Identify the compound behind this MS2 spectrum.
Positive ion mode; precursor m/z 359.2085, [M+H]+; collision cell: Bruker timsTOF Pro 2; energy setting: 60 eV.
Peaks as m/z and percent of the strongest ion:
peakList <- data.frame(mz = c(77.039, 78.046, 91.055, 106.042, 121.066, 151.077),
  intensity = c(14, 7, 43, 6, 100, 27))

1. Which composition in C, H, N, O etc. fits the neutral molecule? C19H26N4O3
2. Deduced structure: COc1ccc(CNCC2CC(=O)N(C)C2c2nccn2C)c(OC)c1
